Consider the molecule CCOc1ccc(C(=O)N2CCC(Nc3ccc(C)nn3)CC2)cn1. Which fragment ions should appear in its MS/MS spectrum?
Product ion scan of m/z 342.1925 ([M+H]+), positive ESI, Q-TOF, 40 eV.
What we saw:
(122.024 100) / (150.055 66) / (94.029 8) / (110.071 3)
